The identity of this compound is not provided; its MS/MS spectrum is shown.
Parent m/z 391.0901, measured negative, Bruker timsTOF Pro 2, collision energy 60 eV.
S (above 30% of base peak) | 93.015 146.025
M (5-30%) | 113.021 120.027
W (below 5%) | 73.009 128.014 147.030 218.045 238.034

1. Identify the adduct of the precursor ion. [M-H]-
2. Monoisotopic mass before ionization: 392.0972
3. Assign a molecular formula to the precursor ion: C22H13F2N2O3-
4. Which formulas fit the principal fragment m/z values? 146.025 C8H4NO2-, 128.014 C8H2NO-, 113.021 C6H3F2-, 93.015 C6H2F-
5. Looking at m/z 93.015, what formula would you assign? C6H2F-
6. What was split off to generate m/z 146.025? C14H9F2NO
7. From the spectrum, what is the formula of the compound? C22H14F2N2O3
8. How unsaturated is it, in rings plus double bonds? 16
9. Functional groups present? amide, imide, benzene ring, aryl fluoride
10. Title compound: N-[(2,5-difluorophenyl)methyl]-3-(1,3-dioxo-2,3-dihydro-1H-isoindol-2-yl)benzamide
11. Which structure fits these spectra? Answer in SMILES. c1(F)ccc(F)cc1CNC(=O)c1cccc(N2C(=O)c3ccccc3C2=O)c1
